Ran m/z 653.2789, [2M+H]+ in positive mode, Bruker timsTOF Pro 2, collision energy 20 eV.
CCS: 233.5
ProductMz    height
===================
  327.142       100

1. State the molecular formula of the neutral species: C15H17F3N4O
2. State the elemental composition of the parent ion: C30H35F6N8O2+
